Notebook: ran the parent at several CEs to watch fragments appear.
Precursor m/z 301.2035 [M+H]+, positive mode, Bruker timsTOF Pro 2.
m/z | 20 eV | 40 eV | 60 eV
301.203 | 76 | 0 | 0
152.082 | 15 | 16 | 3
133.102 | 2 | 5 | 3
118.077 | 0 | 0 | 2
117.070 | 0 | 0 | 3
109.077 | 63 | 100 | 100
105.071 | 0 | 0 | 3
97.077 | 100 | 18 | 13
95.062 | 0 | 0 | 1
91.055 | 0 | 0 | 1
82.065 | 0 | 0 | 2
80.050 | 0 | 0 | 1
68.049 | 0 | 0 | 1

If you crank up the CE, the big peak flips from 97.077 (C5H9N2+) to 109.077 (C6H9N2+).
Q: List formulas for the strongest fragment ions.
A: 152.082 C7H10N3O+; 109.077 C6H9N2+; 97.077 C5H9N2+
Q: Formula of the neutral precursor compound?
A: C17H24N4O
Q: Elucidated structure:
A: Cc1c(CNC(=O)NCc2cccc(C(C)C)c2)cnn1C
